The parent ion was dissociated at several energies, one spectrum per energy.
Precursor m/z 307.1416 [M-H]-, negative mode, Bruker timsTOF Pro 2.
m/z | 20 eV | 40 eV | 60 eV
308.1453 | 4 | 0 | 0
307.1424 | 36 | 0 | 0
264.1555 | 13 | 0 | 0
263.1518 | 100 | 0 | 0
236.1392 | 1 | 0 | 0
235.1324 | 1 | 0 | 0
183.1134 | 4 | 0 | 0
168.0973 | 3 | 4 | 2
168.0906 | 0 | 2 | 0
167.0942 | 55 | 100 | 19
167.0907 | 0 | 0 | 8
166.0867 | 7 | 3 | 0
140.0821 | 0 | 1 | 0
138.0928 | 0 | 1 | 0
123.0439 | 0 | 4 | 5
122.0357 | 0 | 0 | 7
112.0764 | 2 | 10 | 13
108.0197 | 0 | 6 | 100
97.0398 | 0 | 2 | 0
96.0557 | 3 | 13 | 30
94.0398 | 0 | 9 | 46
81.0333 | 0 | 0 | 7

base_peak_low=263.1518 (C13H19N4O2-); base_peak_high=108.0197 (C4H2N3O-)
For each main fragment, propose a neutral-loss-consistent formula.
263.1518 C13H19N4O2-, 167.0942 C7H11N4O-, 112.0764 C6H10NO-, 108.0197 C4H2N3O-, 96.0557 C4H6N3-, 94.0398 C4H4N3-
Assigned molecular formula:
C14H20N4O4
Annotation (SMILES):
CC(NC(=O)C1CCCC1)C(=O)Nc1cnn(CC(=O)O)c1
